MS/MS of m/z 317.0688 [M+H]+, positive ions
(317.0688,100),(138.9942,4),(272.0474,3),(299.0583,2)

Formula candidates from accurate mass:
C16H13ClN2O3 (+0.2 ppm), C12H17ClF3O2P (+2.7 ppm), C13H20Cl2F2S (-4.9 ppm); 36 CHNOPSFCl formulas within 5 ppm
Formula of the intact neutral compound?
C16H13ClN2O3
Annotated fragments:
138.9942 C7H4ClO+
Tentative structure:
O=C(Nc1ccc2c(c1)C(=O)NCCO2)c1cccc(Cl)c1
MS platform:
Orbitrap ID-X
Which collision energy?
20% (normalized)
